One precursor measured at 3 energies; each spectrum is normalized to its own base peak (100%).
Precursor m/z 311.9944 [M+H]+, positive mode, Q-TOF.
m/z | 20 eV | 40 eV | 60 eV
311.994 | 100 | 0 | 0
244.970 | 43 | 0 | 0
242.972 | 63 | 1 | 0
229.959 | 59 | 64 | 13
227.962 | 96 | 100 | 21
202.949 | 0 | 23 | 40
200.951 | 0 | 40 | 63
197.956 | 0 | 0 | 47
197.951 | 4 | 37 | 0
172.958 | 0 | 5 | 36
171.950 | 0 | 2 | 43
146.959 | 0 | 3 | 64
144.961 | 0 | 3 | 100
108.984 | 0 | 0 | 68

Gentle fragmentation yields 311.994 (C12H8Cl2N3O3+) as the main ion, while stronger fragmentation makes 144.961 (C6H3Cl2+) the main ion.
1. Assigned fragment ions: 227.962 C9H4Cl2NO2+, 200.951 C8H3Cl2O2+, 197.951 C8H2Cl2NO+, 172.958 C7H3Cl2O+, 171.950 C7H2Cl2O+, 144.961 C6H3Cl2+, 108.984 C6H2Cl+
2. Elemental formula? C12H7Cl2N3O3
3. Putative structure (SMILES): Cc1noc(CN2C(=O)c3cc(Cl)c(Cl)cc3C2=O)n1
